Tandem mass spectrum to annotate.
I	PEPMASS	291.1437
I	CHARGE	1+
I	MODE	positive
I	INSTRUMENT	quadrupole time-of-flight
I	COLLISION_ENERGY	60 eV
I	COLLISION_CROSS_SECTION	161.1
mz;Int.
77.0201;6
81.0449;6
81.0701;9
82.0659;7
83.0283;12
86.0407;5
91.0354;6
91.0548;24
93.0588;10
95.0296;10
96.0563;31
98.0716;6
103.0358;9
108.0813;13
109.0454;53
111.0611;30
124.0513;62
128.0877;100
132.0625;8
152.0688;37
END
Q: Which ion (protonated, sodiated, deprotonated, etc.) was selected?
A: [M+H]+
Q: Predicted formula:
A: C12H17F3N4O
Q: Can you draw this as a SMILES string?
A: Cn1ccc(NC(=O)N2CCC(C(F)(F)F)C2(C)C)n1
